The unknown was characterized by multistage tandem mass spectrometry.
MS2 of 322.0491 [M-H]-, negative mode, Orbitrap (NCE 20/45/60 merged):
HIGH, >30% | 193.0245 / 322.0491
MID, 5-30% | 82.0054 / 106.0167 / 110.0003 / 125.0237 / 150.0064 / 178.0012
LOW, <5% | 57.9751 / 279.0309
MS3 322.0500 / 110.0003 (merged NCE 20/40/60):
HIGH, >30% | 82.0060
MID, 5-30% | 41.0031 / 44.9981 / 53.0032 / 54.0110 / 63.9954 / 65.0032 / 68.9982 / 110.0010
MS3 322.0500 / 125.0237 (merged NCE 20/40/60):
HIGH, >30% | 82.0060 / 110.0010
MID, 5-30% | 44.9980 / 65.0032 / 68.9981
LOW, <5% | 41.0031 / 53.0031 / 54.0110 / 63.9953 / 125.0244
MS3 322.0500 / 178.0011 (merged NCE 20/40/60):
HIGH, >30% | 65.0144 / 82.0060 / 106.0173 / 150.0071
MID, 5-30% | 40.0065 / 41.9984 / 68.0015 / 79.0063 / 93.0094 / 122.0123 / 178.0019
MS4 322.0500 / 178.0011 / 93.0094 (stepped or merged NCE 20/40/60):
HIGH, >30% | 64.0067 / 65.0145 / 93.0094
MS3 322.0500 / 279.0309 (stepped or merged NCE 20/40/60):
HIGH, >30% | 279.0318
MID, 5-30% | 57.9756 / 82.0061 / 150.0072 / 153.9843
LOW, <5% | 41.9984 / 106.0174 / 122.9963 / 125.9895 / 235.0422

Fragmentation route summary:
C13H12N3O5S-, minus C7H7N3O2S gives C6H5O3-
C13H12N3O5S-, minus C2H3O gives C11H9N3O4S-
What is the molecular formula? C13H13N3O5S. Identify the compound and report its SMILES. COc1coc(C(=O)Nc2nnc(C3CCCO3)s2)cc1=O.
